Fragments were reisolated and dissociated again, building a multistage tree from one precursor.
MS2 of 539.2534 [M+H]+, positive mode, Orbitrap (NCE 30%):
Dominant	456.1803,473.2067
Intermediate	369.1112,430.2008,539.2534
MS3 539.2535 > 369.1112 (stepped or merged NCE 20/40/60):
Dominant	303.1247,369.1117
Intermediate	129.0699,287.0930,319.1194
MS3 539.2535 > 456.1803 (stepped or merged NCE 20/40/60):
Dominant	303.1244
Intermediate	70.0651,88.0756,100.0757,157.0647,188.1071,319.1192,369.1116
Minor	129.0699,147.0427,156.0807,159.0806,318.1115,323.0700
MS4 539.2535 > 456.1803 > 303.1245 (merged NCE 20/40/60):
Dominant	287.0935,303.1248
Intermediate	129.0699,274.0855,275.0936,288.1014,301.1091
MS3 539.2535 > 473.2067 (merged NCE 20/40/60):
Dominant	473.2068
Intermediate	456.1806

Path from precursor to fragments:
C28H36ClN6O3+ -(C9H18N2O)-> C19H18ClN4O2+
C28H36ClN6O3+ -(C5H9N)-> C23H27ClN5O3+ -(C5H12ClNO2)-> C18H15N4O+
C28H36ClN6O3+ -(C5H6)-> C23H30ClN6O3+
FORMULA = C28H35ClN6O3
SMILES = C(N)(=O)C1C2C=CC(C2)C1Nc1nc(Nc2ccc3c(c2OC)CCC(N2CCOCC2)CC3)ncc1Cl
